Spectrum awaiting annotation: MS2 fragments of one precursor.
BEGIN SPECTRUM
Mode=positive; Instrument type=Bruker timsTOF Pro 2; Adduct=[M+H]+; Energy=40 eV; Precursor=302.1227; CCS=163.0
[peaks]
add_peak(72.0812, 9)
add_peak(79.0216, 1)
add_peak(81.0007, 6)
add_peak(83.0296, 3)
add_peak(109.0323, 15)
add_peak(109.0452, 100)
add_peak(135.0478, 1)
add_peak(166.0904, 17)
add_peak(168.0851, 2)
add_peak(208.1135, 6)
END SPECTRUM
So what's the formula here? C14H20FNO3S. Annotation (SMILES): CCS(=O)(=O)CC(C)N(C)C(=O)Cc1ccccc1F.
